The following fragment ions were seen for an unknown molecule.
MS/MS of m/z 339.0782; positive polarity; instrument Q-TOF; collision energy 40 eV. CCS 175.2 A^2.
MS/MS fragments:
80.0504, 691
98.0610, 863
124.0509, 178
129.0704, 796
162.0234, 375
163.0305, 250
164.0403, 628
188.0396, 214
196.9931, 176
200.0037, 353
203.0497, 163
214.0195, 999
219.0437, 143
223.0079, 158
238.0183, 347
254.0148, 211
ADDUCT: [M+H]+
NEUTRAL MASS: 338.0701
PRECURSOR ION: C15H17Cl2N4O+
FRAGMENTS: 214.0195 C10H10Cl2N+; 164.0403 C10H9Cl+; 129.0704 C10H9+; 98.0610 C5H8NO+; 80.0504 C5H6N+
FORMULA: C15H16Cl2N4O
SMILES: CCn1cc(C(=O)N2CCc3cc(Cl)cc(Cl)c3C2C)nn1
